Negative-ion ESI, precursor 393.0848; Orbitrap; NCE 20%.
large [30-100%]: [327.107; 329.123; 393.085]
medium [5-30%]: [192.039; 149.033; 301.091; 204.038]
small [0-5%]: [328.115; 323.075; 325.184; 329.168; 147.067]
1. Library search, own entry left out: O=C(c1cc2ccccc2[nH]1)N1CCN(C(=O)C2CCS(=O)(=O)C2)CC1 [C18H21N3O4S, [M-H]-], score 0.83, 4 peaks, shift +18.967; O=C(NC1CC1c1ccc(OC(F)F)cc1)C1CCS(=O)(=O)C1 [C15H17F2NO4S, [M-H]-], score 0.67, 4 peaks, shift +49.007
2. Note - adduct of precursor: [M-H]-
3. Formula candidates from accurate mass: C14H17F3N4O4S (-0.5 ppm), C19H20ClFN2O2S (+0.7 ppm), C15H22O10S (-3.3 ppm); 97 CHNOPSFCl formulas within 5 ppm
4. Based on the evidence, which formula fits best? C14H17F3N4O4S
5. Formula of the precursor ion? C14H16F3N4O4S-
6. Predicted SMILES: CNC(=O)C1CCS(=O)(=O)C12CN(C(=O)c1n[nH]c(C(F)(F)F)c1C)C2
